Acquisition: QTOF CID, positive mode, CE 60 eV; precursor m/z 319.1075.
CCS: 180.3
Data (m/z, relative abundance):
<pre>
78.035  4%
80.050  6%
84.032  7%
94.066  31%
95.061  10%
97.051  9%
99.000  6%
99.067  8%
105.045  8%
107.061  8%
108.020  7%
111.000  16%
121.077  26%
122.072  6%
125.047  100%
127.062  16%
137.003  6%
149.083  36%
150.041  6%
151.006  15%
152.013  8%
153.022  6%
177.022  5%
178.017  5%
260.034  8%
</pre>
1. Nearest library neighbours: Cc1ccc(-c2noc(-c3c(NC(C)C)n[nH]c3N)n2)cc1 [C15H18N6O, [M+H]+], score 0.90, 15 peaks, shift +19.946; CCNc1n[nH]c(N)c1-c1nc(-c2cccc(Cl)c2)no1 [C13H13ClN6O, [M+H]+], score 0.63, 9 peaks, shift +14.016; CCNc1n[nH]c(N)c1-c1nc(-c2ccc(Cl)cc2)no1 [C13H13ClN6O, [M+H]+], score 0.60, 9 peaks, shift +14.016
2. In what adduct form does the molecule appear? [M+H]+
3. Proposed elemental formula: C14H15ClN6O
4. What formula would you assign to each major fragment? 151.006 C7H4ClN2+, 111.000 C6H4Cl+, 97.051 C3H5N4+
5. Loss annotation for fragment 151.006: C7H12N4O
6. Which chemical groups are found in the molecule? benzene ring, pyrazole, aryl chloride
7. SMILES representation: C(C)(C)Nc1n[nH]c(N)c1-c1nc(-c2ccc(Cl)cc2)no1
